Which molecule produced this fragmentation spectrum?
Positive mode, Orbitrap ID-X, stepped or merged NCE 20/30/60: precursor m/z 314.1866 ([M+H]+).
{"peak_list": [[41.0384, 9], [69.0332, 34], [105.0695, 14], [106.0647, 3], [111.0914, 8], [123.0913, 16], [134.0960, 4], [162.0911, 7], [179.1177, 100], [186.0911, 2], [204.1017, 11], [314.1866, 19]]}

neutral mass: 313.1790
precursor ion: C18H24N3O2+
fragments: 204.1017 C12H14NO2+, 179.1177 C10H15N2O+, 162.0911 C10H12NO+, 134.0960 C9H12N+, 123.0913 C7H11N2+, 111.0914 C6H11N2+, 69.0332 C4H5O+, 41.0384 C3H5+
formula: C18H23N3O2
rdbe: 9
groups: amide, ketone, benzene ring, pyrazole
name: N-(4-acetylphenyl)-2-methyl-3-(3,4,5-trimethyl-1H-pyrazol-1-yl)propanamide
smiles: CC(=O)c1ccc(NC(=O)C(C)Cn2nc(C)c(C)c2C)cc1
